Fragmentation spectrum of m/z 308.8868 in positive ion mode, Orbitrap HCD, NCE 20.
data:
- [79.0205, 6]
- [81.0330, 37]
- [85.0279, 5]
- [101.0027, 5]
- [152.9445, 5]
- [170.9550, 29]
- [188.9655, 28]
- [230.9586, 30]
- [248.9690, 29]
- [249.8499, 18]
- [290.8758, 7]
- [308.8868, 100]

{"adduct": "[M+H]+", "precursor_ion": "C7H7Br2N2O2+", "fragments": "249.8499 C5H2Br2NO+, 188.9655 C5H6BrN2O+, 170.9550 C5H4BrN2+", "formula": "C7H6Br2N2O2", "rdbe": "5", "np_class": "Alkaloids; Histidine alkaloids", "smiles": "O=C1NCC(O)n2c1cc(Br)c2Br", "name": "6,7-dibromo-4-hydroxy-1H,2H,3H,4H-pyrrolo[1,2-a]pyrazin-1-one"}
